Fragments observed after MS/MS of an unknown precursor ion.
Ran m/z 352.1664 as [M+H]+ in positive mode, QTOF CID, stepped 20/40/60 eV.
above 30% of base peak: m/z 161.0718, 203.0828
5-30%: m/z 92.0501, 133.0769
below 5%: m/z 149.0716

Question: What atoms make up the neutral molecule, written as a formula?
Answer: C20H21N3O3
Question: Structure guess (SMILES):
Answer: CC1COc2ccccc2N1C(=O)CCn1c(=O)n(C)c2ccccc21
